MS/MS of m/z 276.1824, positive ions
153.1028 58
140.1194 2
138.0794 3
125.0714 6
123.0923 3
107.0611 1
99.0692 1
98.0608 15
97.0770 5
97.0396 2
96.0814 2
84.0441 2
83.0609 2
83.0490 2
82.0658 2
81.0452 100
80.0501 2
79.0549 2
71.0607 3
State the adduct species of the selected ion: [M+H]+
Which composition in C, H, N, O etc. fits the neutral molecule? C14H21N5O
Parent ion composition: C14H22N5O+
Product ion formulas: 153.1028 C8H13N2O+, 125.0714 C6H9N2O+, 123.0923 C7H11N2+, 97.0770 C5H9N2+, 81.0452 C4H5N2+
Structure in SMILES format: CCc1nnc(C2CCCN(Cc3ccn[nH]3)C2C)o1
MS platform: Bruker timsTOF Pro 2
Energy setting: 60 eV
CCS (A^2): 164.2
